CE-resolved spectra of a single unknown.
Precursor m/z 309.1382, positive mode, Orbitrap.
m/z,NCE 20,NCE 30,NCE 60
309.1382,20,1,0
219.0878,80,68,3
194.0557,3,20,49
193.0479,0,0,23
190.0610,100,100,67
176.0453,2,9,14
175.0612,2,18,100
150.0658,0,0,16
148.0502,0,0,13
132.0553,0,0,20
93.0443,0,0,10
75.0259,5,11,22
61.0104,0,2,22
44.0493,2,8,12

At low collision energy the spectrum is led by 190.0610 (C9H8N3O2+); at high energy, 175.0612 (C8H7N4O+) takes over.
Which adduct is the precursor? [M+H]+
Which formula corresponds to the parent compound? C14H20N4O2S
Candidate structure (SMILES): Cn1ncc2c(OC)c(C(=O)NCCSC(C)C)cnc21
